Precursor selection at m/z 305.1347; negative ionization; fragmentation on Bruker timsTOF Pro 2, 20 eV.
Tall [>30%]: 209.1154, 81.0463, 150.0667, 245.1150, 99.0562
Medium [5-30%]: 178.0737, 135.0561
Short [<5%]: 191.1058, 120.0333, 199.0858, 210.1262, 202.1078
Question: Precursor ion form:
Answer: [M-H]-
Question: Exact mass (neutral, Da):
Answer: 306.1416
Question: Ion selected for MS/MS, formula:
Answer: C11H16F3N6O-
Question: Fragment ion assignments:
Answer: 245.1150 C11H13N6O-, 209.1154 C8H13N6O-, 178.0737 C7H8N5O-, 99.0562 C4H7N2O-, 81.0463 C4H5N2-
Question: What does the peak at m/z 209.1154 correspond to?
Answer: C8H13N6O-
Question: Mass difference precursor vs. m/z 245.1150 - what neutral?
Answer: F3H3
Question: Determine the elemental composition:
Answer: C11H17F3N6O
Question: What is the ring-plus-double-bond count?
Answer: 5
Question: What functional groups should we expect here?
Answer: urea, trifluoromethyl
Question: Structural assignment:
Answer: CC(NC(=O)N(C)CCC(F)(F)F)c1nnnn1C1CC1
